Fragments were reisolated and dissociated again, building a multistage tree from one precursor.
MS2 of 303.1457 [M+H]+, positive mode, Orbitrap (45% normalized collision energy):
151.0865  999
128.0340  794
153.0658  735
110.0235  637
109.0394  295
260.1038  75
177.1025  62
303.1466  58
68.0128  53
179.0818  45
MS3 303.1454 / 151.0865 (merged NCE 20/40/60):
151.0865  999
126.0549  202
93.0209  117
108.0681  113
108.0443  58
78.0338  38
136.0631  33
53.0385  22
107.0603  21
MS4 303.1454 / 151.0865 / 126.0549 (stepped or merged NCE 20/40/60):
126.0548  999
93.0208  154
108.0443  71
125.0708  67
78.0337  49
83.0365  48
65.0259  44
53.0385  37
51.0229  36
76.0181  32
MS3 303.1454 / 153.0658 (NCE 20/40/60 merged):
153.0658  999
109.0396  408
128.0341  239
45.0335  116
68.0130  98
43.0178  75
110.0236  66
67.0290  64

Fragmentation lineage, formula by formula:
C15H19N4O3+, minus C7H8N2O2 gives C8H11N2O+
C15H19N4O3+, minus C8H10N2O gives C7H9N2O2+
1. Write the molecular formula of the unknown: C15H18N4O3
2. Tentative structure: COc1ccnc(N2CCN(C(=O)c3ncoc3C)CC2)c1
